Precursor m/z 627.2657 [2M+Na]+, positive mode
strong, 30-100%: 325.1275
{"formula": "C15H18N4O3", "precursor_ion": "C30H36N8NaO6+", "fragments": "325.1275 C15H18N4NaO3+", "instrument": "Bruker timsTOF Pro 2", "collision_energy": "40 eV", "ccs": "234.6"}
